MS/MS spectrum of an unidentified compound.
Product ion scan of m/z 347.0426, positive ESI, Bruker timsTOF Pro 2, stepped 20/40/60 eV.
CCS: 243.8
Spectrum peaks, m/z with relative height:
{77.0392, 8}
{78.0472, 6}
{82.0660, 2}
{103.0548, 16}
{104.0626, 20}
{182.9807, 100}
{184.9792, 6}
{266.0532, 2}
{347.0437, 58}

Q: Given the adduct [M+H]+, what is the neutral mass? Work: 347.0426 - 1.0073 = 346.0353 Da.
The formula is C13H19BrN2O2S (+0.8 ppm, RDBE 5).
Fragment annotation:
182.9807 C8H8Br+, loss of C5H12N2O2S
104.0626 C8H8+, loss of C5H12BrN2O2S
103.0548 C8H7+, loss of C5H13BrN2O2S
78.0472 C6H6+, loss of C7H14BrN2O2S
77.0392 C6H5+, loss of C7H15BrN2O2S; phenyl
Candidate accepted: O=S(N)(=O)C1CCN(Cc2cccc(C)c2Br)CC1, C13H19BrN2O2S.
